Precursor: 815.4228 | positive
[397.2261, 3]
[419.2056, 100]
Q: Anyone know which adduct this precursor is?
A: [2M+Na]+
Q: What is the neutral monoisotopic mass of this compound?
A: 396.2161
Q: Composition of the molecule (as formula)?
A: C22H28N4O3
Q: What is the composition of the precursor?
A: C44H56N8NaO6+
Q: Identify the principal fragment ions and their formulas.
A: 419.2056 C22H28N4NaO3+
Q: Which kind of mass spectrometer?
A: Bruker timsTOF Pro 2
Q: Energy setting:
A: 40 eV
Q: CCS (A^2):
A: 271.7
